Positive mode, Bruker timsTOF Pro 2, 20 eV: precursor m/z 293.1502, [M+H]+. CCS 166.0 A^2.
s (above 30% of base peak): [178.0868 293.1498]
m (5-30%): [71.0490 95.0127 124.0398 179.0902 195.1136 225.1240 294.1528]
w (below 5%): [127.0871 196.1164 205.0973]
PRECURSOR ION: C15H21N2O4+
FRAGMENTS: 225.1240 C11H17N2O3+, 205.0973 C11H13N2O2+, 195.1136 C10H15N2O2+, 178.0868 C10H12NO2+, 127.0871 C6H11N2O+, 124.0398 C6H6NO2+, 95.0127 C5H3O2+, 71.0490 C4H7O+
FORMULA: C15H20N2O4
GROUPS: amide; piperidine; furan
SMILES: O=C(NC1CCN(C(=O)c2ccco2)CC1)C1CCCO1
